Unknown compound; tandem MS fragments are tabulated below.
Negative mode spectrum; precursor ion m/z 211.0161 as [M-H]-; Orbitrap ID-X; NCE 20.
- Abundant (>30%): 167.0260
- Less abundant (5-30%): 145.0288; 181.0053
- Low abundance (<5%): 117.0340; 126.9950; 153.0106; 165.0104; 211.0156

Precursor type [M-H]-; M(neutral) = 211.0161 + 1.0073 = 212.0234 Da.
Of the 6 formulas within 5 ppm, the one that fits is C10H9ClO3 (-3.0 ppm, RDBE 6).
Main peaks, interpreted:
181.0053 C9H6ClO2-, loss of formaldehyde (CH2O)
167.0260 C9H8ClO-, loss of carbon dioxide (CO2)
145.0288 C9H5O2-, loss of CH3ClO
Answer: 8-Chlorochroman-4-carboxylic acid; C10H9ClO3; O=C(O)C1CCOc2c(Cl)cccc21
